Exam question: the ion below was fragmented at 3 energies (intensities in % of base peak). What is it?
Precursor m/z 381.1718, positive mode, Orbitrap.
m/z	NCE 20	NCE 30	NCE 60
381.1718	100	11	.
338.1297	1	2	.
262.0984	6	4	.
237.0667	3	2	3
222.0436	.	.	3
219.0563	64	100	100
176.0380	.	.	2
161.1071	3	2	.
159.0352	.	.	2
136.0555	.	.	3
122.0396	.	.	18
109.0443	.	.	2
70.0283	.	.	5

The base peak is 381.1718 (C21H22FN4O2+) when the collision energy is low and 219.0563 (C11H8FN2O2+) when it is high.
1. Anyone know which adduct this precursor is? [M+H]+
2. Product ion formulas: 219.0563 C11H8FN2O2+
3. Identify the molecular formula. C21H21FN4O2
4. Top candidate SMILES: c1(-n2cc(OC)c(C(=O)N3CCN(c4ccccc4)CC3)n2)ccc(F)cc1
